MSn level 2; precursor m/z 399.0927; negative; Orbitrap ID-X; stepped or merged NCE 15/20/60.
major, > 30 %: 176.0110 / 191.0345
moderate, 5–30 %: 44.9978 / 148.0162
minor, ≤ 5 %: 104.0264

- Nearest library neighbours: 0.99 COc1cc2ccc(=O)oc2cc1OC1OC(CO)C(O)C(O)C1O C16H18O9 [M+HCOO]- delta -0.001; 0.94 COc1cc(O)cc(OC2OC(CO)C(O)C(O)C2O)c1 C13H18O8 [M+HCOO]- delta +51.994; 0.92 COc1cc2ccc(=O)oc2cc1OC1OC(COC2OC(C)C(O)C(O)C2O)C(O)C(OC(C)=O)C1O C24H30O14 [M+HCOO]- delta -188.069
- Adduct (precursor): [M+HCOO]-
- What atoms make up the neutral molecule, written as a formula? C16H18O9
- Compound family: Coumarin glycosides
- Which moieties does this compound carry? alcohol, methoxy, glycoside, benzene ring
- Which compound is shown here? Magnolioside
- Annotation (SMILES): COc1cc2oc(=O)ccc2cc1OC1OC(CO)C(O)C(O)C1O
- What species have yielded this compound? Artemisia santolinifolia, Artemisia gmelinii, Artemisia chamaemelifolia, Artemisia capillaris
